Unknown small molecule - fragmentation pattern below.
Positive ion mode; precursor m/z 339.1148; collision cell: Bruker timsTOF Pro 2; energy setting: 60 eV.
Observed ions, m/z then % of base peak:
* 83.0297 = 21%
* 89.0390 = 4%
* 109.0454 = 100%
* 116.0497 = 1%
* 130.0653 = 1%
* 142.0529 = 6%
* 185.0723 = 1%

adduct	[M+H]+
formula	C19H15FN2O3
name	(3-fluorophenyl)methyl 6-methyl-4-oxo-1-phenyl-1,4-dihydropyridazine-3-carboxylate
smiles	Cc1cc(=O)c(C(=O)OCc2cccc(F)c2)nn1-c1ccccc1
